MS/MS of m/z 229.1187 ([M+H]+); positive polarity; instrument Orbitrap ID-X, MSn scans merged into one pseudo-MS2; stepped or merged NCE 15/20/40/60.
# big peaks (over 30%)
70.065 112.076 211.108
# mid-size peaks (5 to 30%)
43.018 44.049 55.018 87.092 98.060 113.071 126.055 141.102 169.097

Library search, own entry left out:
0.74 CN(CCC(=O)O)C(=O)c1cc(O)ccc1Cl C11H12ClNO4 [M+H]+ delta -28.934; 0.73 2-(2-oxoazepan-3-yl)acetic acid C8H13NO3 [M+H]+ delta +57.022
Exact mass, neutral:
228.1110
Best-fit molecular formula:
C10H16N2O4
Note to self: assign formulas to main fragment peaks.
211.108 C10H15N2O3+, 169.097 C8H13N2O2+, 126.055 C6H8NO2+, 112.076 C6H10NO+, 87.092 C4H11N2+, 70.065 C4H8N+, 44.049 C2H6N+, 43.018 C2H3O+
So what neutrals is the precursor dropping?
H2O (water) to 211.108, C2H4O2 (acetic acid) to 169.097
Suggested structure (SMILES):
CC(=O)N1CCN(C(=O)CCC(=O)O)CC1
